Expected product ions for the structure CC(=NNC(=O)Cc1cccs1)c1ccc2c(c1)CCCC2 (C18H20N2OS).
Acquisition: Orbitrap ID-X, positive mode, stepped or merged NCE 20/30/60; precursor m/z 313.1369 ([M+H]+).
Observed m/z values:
172.112 / 100%, 313.137 / 95%, 91.054 / 64%, 129.070 / 16%, 116.062 / 15%, 159.092 / 11%, 131.086 / 8%, 140.016 / 7%,
149.096 / 5%, 174.128 / 5%, 215.118 / 4%, 115.055 / 4%
